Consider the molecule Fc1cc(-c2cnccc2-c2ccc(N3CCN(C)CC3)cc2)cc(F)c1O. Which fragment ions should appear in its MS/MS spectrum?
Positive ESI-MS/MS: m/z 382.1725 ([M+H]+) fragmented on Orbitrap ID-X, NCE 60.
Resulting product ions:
- High (30-100%): 58.0648 325.1145
- Mid (5-30%): 70.0646 311.0990 310.0918 72.0803 305.1085 42.0336 382.1727 309.0839 56.0491
- Low (0-5%): 284.0883 282.0724 119.0724 323.0992 297.0928 337.1145 257.1070 283.0804 296.0876
